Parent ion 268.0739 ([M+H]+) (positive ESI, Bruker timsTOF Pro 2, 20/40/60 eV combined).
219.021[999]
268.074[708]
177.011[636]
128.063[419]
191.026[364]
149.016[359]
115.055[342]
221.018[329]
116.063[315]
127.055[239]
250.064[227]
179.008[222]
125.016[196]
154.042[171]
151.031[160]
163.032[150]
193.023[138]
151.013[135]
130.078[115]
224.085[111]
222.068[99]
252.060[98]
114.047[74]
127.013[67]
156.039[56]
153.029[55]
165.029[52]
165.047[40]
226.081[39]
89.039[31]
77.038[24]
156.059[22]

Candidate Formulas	C13H14ClNO3 (+1.5 ppm), C7H15ClN5O2P (+5.4 ppm), C19H9NO (-6.7 ppm); 27 CHNOPSFCl formulas within 10 ppm
Formula	C13H14ClNO3
Smiles	CN1C(=O)CCC(C(=O)O)C1c1cccc(Cl)c1
Name	2-(3-chlorophenyl)-1-methyl-6-oxopiperidine-3-carboxylic acid
